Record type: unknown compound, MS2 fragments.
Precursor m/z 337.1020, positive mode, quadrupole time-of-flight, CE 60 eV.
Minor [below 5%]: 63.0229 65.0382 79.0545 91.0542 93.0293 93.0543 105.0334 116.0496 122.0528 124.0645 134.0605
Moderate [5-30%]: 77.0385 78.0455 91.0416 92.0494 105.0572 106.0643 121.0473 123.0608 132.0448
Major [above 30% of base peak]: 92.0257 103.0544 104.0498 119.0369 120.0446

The [M+H]+ assignment implies a neutral mass of 337.1020 - 1.0073 = 336.0947 Da.
Considering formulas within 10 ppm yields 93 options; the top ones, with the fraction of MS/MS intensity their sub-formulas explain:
C14H11F3N6O +0.2 ppm, 99%
C16H17FN2O3S +1.0 ppm, 100%
C13H18F2N2O4S -2.4 ppm, 100%
C13H15F3N2O5 +4.2 ppm, 100%
On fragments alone C16H17FN2O3S and C13H15F3N2O5 are a draw. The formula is C16H17FN2O3S (+1.0 ppm, RDBE 9).
Proposed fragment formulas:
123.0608 C8H8F+, loss of C8H10N2O3S
120.0446 C7H6NO+, loss of C9H12FNO2S
119.0369 C7H5NO+, loss of C9H13FNO2S
104.0498 C7H6N+, loss of C9H12FNO3S
103.0544 C8H7+, loss of C8H11FN2O3S
92.0494 C6H6N+, loss of C10H12FNO3S
77.0385 C6H5+, loss of C10H13FN2O3S; phenyl
Substructures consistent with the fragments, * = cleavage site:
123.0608 *CCc1ccccc1F
103.0544 *CCc1ccccc1*
92.0494 *Nc1ccccc1*
The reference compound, CS(=O)(=O)Nc1ccccc1C(=O)NCCc1ccccc1F, has the formula C16H17FN2O3S.
Remember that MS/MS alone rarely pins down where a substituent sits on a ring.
